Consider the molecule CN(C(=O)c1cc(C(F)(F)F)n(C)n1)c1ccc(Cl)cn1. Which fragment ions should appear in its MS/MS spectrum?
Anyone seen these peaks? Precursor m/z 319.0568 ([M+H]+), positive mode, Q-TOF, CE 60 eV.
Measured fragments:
75.0046 (2), 79.0296 (5, C4H3N2+), 80.0374 (11, C4H4N2+), 99.0359 (6), 101.0202 (5), 102.0158 (9), 109.0200 (5, C5H2FN2+), 110.0218 (3), 120.0058 (3, C4HF3N+), 129.0263 (5, C5H3F2N2+), 163.0483 (3), 177.0274 (100, C6H4F3N2O+), 190.0592 (6, C7H7F3N3+)
CCS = 165.0
